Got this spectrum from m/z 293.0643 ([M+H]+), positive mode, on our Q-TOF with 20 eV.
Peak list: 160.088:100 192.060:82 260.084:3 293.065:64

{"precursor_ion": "C11H13N6S2+", "formula": "C11H12N6S2", "groups": "thioether; imidazole; pyrimidine", "smiles": "Cc1cc(C)n2cc(CSc3nnc(N)s3)nc2n1", "name": "5-[({5,7-dimethylimidazo[1,2-a]pyrimidin-2-yl}methyl)sulfanyl]-1,3,4-thiadiazol-2-amine"}
